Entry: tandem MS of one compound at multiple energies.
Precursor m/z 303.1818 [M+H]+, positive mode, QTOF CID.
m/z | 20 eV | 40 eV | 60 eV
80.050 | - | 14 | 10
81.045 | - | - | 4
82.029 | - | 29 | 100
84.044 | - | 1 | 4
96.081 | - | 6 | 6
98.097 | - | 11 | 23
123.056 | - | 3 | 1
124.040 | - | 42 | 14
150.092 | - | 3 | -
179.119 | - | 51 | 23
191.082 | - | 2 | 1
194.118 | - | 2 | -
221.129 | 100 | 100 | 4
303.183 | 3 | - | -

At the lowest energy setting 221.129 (C12H17N2O2+) is the base peak; at the highest, 82.029 (C4H4NO+) is.
fragments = 221.129 C12H17N2O2+; 179.119 C10H15N2O+; 124.040 C6H6NO2+; 98.097 C6H12N+; 82.029 C4H4NO+; 80.050 C5H6N+
formula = C16H22N4O2
smiles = Cc1cnn(CC2CCCCN2C(=O)c2c(C)noc2C)c1
name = 1-(3,5-dimethyl-1,2-oxazole-4-carbonyl)-2-[(4-methyl-1H-pyrazol-1-yl)methyl]piperidine
